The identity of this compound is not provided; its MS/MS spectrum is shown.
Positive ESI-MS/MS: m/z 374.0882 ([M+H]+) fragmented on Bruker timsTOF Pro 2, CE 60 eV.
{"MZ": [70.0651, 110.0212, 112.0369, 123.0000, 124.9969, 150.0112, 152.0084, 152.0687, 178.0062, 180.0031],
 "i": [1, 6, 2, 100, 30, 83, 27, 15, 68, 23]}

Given [M+H]+, one obtains M = 374.0882 - 1.0073 = 373.0809 Da.
Note: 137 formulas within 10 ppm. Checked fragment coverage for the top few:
C11H12F5N5O4 -0.1 ppm, 100%
C16H15ClF3N3O2 +1.2 ppm, 100%
C11H15N7O6S +1.3 ppm, 100%
C14H12ClN9O2 +1.8 ppm, 100%
Coverage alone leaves C16H15ClF3N3O2 and C11H12F5N5O4 tied. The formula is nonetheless C16H15ClF3N3O2 (+1.2 ppm, RDBE 9).
Here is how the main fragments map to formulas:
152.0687 C6H9F3N+, loss of C10H7ClN2O2
110.0212 C3H3F3N+, loss of C13H13ClN2O2
Likely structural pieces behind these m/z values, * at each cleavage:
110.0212 *CN(*)CC(F)(F)F
Note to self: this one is O=C(NC1CCCN(CC(F)(F)F)C1=O)c1cc2cc(Cl)ccc2[nH]1, C16H15ClF3N3O2.
